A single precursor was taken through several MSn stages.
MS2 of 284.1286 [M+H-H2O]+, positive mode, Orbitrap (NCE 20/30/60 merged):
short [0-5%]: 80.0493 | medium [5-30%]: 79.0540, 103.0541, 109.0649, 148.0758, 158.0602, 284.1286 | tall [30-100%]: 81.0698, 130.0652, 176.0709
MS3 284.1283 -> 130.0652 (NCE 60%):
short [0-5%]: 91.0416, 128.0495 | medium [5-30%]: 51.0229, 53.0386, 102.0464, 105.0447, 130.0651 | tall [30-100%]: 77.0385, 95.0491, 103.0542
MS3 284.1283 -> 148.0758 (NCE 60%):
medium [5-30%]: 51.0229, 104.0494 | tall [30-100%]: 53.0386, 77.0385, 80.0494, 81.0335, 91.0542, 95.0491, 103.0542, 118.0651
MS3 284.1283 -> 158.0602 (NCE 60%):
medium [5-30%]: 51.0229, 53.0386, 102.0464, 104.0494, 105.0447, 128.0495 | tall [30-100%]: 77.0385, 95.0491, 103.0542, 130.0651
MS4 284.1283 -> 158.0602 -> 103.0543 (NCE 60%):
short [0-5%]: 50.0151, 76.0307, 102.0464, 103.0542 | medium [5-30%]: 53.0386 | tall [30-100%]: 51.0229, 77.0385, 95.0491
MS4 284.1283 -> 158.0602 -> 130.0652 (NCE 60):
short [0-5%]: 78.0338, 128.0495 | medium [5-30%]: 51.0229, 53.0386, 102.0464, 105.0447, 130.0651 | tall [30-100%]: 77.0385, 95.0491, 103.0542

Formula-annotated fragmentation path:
C17H18NO3+ -(C8H10O3)-> C9H8N+
C17H18NO3+ -(C8H8O2)-> C9H10NO+
C17H18NO3+ -(C7H10O2)-> C10H8NO+ -(C2HNO)-> C8H7+
C17H18NO3+ -(C7H10O2)-> C10H8NO+ -(CO)-> C9H8N+
{"formula": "C17H19NO4", "smiles": "O=C(NCC(O)c1ccc(-c2ccco2)o1)C1CC=CCC1"}
